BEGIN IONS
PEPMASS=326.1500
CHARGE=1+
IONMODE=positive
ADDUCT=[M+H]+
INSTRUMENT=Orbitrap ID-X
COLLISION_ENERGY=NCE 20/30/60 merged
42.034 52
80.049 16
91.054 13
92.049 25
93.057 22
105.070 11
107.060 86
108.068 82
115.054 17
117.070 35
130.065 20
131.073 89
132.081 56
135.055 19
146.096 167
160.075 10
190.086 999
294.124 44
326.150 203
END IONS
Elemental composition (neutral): C18H19N3O3. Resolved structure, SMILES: COC(=O)N1CCc2ccccc2C1C(=O)NCc1ccncc1.
